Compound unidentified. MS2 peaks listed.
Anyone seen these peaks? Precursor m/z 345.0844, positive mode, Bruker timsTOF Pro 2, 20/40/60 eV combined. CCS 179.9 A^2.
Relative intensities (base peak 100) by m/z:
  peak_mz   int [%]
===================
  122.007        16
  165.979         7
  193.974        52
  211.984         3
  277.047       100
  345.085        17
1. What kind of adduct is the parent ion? [M+H]+
2. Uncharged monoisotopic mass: 344.0766
3. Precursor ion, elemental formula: C16H17N4OS2+
4. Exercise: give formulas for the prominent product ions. 277.047 C13H13N2OS2+, 193.974 C8H4NOS2+, 165.979 C7H4NS2+
5. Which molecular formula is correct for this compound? C16H16N4OS2
6. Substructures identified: amide, pyrrolidine, thiophene, pyrazole, thiazole
7. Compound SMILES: C1CC(Cn2cccn2)N(C(=O)c2csc(-c3cccs3)n2)C1
8. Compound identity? 4-{2-[(1H-pyrazol-1-yl)methyl]pyrrolidine-1-carbonyl}-2-(thiophen-2-yl)-1,3-thiazole
